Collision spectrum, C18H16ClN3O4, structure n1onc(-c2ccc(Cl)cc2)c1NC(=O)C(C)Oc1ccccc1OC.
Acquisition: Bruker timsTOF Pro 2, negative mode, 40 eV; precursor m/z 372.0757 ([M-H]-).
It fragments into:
| m/z | rel. int. |
|---|---|
| 219.0776 | 3 |
| 123.0454 | 20 |
| 111.0206 | 13 |
| 108.0214 | 100 |
| 95.0252 | 5 |
Collision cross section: 180.9
